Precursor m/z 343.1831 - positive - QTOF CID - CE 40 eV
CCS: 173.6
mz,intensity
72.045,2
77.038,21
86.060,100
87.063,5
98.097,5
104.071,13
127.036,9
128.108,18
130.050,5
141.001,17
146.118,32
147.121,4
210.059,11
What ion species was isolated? [M+H]+
Monoisotopic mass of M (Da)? 342.1755
Formula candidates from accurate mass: C17H24F2N2O3 (+0.9 ppm), C15H24ClFN6 (+6.8 ppm), C16H32Cl2O3 (+8.7 ppm), C14H28F2N2O3S (-8.9 ppm), C15H26N4O3S (+9.5 ppm); 44 CHNOPSFCl formulas within 10 ppm
Best-fit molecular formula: C17H24F2N2O3
Formula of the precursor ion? C17H25F2N2O3+
Structural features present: alcohol; urea; benzene ring; morpholine; aryl fluoride
Give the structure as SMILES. CC(O)CC1COCCN1C(=O)NCC(C)c1ccc(F)cc1F
